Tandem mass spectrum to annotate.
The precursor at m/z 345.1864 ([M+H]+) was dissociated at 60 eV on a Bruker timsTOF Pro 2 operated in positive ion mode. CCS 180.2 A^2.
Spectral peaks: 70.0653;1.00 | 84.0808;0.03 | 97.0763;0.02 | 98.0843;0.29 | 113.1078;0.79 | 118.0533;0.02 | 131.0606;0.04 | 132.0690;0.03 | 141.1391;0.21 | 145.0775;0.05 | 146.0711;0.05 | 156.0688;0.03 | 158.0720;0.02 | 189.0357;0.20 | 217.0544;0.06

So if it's [M+H]+, the molecule itself is 345.1864 - 1.0073 = 344.1791 Da.
Mass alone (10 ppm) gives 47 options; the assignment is C17H24N6S, error +2.3 ppm, RDBE 9.
MS2 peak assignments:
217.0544 C10H9N4S+, loss of C7H16N2
141.1391 C8H17N2+, loss of C9H8N4S
113.1078 C6H13N2+, loss of C11H12N4S
98.0843 C5H10N2+, loss of C12H15N4S
70.0653 C4H8N+, loss of C13H17N5S
Substructure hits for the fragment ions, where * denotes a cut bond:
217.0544 *CSc1nnc2n(C)c3ccccc3n12
141.1391 *CCCN1CCN(C)CC1
113.1078 *CN1CCN(C)CC1
98.0843 *N1CCN(C)CC1
The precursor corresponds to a C17H24N6S species with structure c1(SCCCN2CCN(C)CC2)nnc2n(C)c3ccccc3n12.
